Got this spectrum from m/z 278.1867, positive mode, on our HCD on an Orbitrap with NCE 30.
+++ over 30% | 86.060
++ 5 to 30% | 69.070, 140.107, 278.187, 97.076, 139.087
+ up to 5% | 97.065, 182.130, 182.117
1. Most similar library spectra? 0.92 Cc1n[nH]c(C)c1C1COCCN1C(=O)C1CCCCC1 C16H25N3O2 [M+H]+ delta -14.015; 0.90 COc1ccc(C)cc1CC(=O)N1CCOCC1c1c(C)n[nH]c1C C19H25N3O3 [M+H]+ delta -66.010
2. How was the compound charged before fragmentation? [M+H]+
3. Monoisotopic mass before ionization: 277.1790
4. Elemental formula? C15H23N3O2
5. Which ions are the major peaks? 140.107 C8H14NO+, 139.087 C7H11N2O+, 97.076 C5H9N2+, 86.060 C4H8NO+, 69.070 C5H9+
6. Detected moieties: amide, morpholine, pyrazole
7. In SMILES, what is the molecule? Cc1n[nH]c(C)c1C1COCCN1C(=O)C1CCCC1
